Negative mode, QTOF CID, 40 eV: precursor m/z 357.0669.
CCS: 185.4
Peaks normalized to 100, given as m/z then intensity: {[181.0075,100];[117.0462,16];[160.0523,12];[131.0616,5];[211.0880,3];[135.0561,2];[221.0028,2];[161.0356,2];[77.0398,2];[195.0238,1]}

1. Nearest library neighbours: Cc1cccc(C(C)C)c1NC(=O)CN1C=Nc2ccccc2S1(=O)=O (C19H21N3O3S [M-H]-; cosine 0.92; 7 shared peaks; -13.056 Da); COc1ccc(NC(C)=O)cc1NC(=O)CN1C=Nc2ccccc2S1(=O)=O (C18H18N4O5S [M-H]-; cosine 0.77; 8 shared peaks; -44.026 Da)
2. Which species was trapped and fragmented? [M-H]-
3. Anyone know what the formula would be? C16H14N4O4S
4. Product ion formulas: 181.0075 C7H5N2O2S-, 160.0523 C8H6N3O-, 117.0462 C7H5N2-
5. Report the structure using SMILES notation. NC(=O)c1ccc(NC(=O)CN2C=Nc3ccccc3S2(=O)=O)cc1
6. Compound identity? 4-[2-(1,1-dioxo-2H-1lambda6,2,4-benzothiadiazin-2-yl)acetamido]benzamide
